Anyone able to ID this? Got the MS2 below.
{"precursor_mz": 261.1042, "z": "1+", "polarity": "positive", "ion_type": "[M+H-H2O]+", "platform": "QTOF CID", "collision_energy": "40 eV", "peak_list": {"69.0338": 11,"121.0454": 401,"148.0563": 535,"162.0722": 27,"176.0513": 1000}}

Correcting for [M+H-H2O]+, the parent compound comes out at 261.1042 + 17.0033 = 278.1075 Da.
29 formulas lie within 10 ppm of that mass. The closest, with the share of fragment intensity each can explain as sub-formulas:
C14H15FN2O3 +2.9 ppm, 100%
C8H16FN6O2P +6.7 ppm, 100%
C7H12F2N8O2 +8.5 ppm, 100%
C9H18N4O4S +9.4 ppm, 100%
Fragment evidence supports C14H15FN2O3 and C7H12F2N8O2 equally; accepted formula C14H15FN2O3 at +2.9 ppm with RDBE 8.
The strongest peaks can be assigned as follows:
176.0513 C10H7FNO+, loss of C4H7NO
148.0563 C9H7FN+, loss of C5H7NO2
Which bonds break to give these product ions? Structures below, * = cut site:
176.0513 *C(=O)c1cc2c(C)cc(F)cc2[nH]1
148.0563 *c1cc2c(C)cc(F)cc2[nH]1
Conclusion: 3-[(6-fluoro-4-methyl-1H-indol-2-yl)formamido]-2-methylpropanoic acid, C14H15FN2O3, Cc1cc(F)cc2[nH]c(C(=O)NCC(C)C(=O)O)cc12.
